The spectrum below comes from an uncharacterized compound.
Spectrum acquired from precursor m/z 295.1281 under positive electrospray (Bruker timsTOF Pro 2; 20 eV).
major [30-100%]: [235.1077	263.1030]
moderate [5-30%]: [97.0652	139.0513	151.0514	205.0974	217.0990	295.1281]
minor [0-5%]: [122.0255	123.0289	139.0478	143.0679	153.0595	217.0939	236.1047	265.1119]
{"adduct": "[M+H]+", "neutral_losses": "CH4O (methanol) to 263.1030", "formula": "C14H18N2O5", "smiles": "COC(=O)C1(CNC(=O)c2cccnc2O)CCOCC1"}
